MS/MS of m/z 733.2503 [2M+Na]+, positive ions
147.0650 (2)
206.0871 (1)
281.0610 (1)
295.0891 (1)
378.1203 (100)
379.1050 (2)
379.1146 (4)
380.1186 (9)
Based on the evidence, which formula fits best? C14H21N5O4S. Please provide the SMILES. Cc1noc(C2CCC(CNS(=O)(=O)c3c[nH]c(C(C)C)n3)O2)n1. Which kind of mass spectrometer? Bruker timsTOF Pro 2. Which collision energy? stepped 20/40/60 eV. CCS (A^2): 251.5.
